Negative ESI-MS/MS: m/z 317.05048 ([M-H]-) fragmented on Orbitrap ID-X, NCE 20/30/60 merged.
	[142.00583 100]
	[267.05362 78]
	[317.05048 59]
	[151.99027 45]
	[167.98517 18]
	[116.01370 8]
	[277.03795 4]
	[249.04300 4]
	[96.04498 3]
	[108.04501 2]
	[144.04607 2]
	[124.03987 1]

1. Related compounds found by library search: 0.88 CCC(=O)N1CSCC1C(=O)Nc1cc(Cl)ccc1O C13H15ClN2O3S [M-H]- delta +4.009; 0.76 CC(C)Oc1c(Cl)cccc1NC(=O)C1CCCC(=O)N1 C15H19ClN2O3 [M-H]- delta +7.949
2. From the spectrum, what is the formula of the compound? C13H13ClF2N2O3
3. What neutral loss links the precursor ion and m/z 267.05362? CF2
4. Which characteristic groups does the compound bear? amide; lactam; benzene ring; aryl chloride
5. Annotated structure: O=C1CCCC(C(=O)Nc2ccc(Cl)cc2OC(F)F)N1
